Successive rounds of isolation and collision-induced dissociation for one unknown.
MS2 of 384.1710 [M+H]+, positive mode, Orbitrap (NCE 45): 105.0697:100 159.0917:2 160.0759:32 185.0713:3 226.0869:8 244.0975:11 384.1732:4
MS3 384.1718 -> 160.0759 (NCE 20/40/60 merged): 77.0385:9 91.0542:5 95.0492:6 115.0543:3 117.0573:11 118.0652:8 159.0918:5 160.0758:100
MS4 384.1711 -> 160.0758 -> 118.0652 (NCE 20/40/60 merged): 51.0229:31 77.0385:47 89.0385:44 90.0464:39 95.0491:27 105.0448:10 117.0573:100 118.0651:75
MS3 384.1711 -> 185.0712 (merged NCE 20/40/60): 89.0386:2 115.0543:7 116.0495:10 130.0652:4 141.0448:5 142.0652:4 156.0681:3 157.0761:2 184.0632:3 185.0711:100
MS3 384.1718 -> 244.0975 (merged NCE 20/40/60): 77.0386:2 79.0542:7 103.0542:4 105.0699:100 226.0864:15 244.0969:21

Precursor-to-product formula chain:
C24H22N3O2+ -(C13H13NO)-> C11H9N2O+
{"formula": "C24H21N3O2", "smiles": "Cc1cc(NC(=O)c2cccn(Cc3ccccc3C)c2=O)c2ccccc2n1"}
